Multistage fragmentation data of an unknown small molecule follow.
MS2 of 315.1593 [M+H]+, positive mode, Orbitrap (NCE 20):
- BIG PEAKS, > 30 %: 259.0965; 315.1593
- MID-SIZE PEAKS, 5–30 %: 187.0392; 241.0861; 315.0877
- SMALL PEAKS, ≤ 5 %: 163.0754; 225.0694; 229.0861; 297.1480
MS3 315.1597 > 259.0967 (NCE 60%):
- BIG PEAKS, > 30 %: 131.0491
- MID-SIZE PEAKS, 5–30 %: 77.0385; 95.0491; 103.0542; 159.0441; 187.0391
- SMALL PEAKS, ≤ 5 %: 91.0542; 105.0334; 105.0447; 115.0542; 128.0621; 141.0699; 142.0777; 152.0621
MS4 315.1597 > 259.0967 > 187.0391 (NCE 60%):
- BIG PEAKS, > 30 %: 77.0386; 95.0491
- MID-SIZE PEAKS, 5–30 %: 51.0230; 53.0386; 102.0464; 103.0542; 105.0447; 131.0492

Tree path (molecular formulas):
C19H23O4+ -(C4H8)-> C15H15O4+ -(C4H8O)-> C11H7O3+
{"formula": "C19H22O4", "class": "Coumarins and derivatives / Furanocoumarins", "name": "2-(2-hydroxypropan-2-yl)-9-(3-methylbut-2-enyl)-2,3-dihydrofuro[3,2-g]chromen-7-one", "smiles": "CC(C)=CCc1c2c(cc3ccc(=O)oc13)CC(C(C)(C)O)O2"}
